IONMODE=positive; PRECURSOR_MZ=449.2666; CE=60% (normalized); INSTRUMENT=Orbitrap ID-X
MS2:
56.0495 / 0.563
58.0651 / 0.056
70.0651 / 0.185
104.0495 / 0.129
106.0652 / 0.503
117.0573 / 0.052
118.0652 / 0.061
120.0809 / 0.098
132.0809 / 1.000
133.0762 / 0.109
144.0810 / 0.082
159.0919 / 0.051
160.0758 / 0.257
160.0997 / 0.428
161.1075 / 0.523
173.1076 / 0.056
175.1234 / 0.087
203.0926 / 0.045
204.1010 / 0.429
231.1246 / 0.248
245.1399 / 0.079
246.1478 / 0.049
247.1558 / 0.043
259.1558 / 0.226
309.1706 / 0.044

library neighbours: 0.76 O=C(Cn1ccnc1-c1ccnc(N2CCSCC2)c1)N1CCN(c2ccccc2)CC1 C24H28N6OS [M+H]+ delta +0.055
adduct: [M+H]+
candidate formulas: C16H34FN10O2P (+1.2 ppm), C25H32N6O2 (+1.4 ppm), C24H37ClN4O2 (-2.6 ppm), C22H36ClF3N4 (+2.8 ppm), C15H38F2N8OS2 (+3.4 ppm); 52 CHNOPSFCl formulas within 5 ppm
formula: C25H32N6O2
fragments: 259.1558 C14H19N4O+; 231.1246 C12H15N4O+; 161.1075 C10H13N2+; 160.0997 C10H12N2+; 160.0758 C10H10NO+; 132.0809 C9H10N+; 106.0652 C7H8N+; 56.0495 C3H6N+
smiles: Cc1cc(C)nc(-n2nc(C(C)(C)C)cc2OCC(=O)N2CCN(c3ccccc3)CC2)n1
